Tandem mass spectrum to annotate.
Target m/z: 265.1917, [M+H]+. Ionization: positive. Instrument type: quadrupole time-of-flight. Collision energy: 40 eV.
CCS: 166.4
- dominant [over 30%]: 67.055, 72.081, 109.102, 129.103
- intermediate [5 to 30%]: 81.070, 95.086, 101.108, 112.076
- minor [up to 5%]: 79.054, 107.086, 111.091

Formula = C15H24N2O2
Smiles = CC1(C)CNC(=O)C1NC(=O)CC1CC2CCC1C2
